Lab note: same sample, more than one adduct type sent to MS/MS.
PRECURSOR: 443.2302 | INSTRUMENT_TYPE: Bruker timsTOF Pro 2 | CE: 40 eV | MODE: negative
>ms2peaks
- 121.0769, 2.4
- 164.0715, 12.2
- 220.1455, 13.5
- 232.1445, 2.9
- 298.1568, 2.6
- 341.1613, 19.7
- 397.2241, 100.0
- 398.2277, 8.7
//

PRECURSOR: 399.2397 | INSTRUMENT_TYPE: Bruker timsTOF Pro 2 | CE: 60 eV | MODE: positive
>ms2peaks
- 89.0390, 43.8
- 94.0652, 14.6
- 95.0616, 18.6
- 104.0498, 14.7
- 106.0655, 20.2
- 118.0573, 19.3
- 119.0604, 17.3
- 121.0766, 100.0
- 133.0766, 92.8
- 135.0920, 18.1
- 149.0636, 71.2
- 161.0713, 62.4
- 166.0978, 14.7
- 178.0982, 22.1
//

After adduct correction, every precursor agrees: 398.2320 from 443.2302 as [M+HCOO]-, 398.2324 from 399.2397 as [M+H]+.
Proposed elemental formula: C22H30N4O3. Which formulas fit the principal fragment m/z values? from the [M+H]+ precursor, 178.0982 C9H12N3O+, 161.0713 C9H9N2O+, 133.0766 C8H9N2+, 121.0766 C7H9N2+, 89.0390 C7H5+. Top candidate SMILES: COCc1ccc(C(=O)NCC2CC(=O)N(C(C)(C)C)C2c2cnn(C)c2)cc1.
